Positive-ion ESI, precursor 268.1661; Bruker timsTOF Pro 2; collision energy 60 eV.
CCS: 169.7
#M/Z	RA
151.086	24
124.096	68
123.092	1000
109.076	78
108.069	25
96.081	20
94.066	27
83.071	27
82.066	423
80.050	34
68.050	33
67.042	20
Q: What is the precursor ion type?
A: [M+H]+
Q: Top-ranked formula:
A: C13H21N3O3
Q: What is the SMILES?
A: COCC1(O)CN(C(=O)Cc2c(C)nn(C)c2C)C1
Q: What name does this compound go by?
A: 1-[3-hydroxy-3-(methoxymethyl)azetidin-1-yl]-2-(1,3,5-trimethyl-1H-pyrazol-4-yl)ethan-1-one
